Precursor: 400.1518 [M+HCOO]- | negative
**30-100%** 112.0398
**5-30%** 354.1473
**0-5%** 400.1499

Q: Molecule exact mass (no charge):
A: 355.1532
Q: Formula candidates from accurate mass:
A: C19H21N3O4 (+1.1 ppm), C15H25F3NO3P (+3.3 ppm), C17H18FN7O (-5.9 ppm); 61 CHNOPSFCl formulas within 10 ppm
Q: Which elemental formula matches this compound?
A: C19H21N3O4
Q: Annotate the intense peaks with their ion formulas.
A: 354.1473 C19H20N3O4-; 112.0398 C5H6NO2-
Q: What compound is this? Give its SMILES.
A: CNC(=O)C1CC(=O)N(C2CN(C(=O)c3cc4cc(C)ccc4o3)C2)C1
Q: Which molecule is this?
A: N-methyl-1-[1-(5-methyl-1-benzofuran-2-carbonyl)azetidin-3-yl]-5-oxopyrrolidine-3-carboxamide
Q: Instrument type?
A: Bruker timsTOF Pro 2
Q: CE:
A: 20 eV
Q: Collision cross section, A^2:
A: 201.1
